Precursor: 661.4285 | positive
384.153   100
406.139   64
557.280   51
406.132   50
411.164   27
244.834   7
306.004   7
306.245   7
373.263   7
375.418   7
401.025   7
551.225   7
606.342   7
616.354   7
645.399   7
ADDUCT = [2M+H]+
NEUTRAL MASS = 330.2119
FORMULA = C17H28F2N2O2
RDBE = 4
INSTRUMENT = Bruker timsTOF Pro 2
COLLISION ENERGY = 40 eV
CCS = 258.7
